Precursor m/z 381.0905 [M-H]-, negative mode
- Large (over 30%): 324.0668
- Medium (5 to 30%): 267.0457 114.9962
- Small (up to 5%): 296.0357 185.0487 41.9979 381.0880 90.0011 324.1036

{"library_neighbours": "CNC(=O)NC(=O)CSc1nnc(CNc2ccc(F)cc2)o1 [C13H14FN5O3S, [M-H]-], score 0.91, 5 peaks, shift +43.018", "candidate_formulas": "C15H19ClN6O2S (-0.3 ppm), C9H18ClF3N6O5 (-0.4 ppm), C12H26Cl2FN2O4P (-3.5 ppm), C14H23ClF4O3S (-3.9 ppm), C16H20ClN4O3P (+4.2 ppm); 87 CHNOPSFCl formulas within 5 ppm", "formula": "C15H19ClN6O2S", "precursor_ion": "C15H18ClN6O2S-", "groups": "amide; imide; aniline nitrogen; urea; thioether; benzene ring; aryl chloride", "smiles": "CCn1c(CNc2cccc(Cl)c2)nnc1SCC(=O)NC(=O)NC", "instrument": "Orbitrap ID-X", "collision_energy": "NCE 15%"}
